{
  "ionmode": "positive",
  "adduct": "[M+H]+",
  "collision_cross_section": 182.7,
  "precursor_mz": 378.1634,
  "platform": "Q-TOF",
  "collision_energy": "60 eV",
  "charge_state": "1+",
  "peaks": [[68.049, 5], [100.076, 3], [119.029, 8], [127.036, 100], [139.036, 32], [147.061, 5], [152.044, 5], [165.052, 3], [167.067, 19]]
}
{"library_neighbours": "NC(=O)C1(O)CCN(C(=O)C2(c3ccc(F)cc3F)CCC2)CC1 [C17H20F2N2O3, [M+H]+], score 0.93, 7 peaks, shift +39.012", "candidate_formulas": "C18H26ClF2NO3 (-2.1 ppm), C19H21F2N3O3 (+2.7 ppm), C17H18F3N7 (-3.9 ppm), C16H25F2N3O3S (-6.2 ppm), C17H29FNO3PS (-7.6 ppm); 94 CHNOPSFCl formulas within 10 ppm", "formula": "C19H21F2N3O3", "fragments": "167.067 C10H9F2+; 165.052 C10H7F2+; 152.044 C6H6N3O2+; 139.036 C8H5F2+; 127.036 C7H5F2+; 119.029 C8H4F+; 100.076 C5H10NO+; 68.049 C4H6N+", "smiles": "COC1CC(c2nnc(C)o2)N(C(=O)C2(c3ccc(F)cc3F)CCC2)C1"}
